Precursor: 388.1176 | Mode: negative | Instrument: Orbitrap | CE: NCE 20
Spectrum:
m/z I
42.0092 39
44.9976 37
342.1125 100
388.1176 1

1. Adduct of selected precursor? [M+HCOO]-
2. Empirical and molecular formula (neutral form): C17H18ClN5O
3. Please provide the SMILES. CCn1nnnc1NCc1cc(Cl)ccc1OCc1ccccc1
4. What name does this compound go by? N-[2-(benzyloxy)-5-chlorobenzyl]-N-(1-ethyl-1H-tetraazol-5-yl)amine
